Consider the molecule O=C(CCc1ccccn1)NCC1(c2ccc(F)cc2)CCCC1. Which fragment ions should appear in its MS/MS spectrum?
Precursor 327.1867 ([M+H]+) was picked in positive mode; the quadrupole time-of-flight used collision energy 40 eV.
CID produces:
Abundant at m/z 106.065 [C7H8N+], 134.061 [C8H8NO+].
Less abundant at m/z 109.045 [C7H6F+].
Low abundance at m/z 78.034 [C5H4N+].
CCS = 176.2
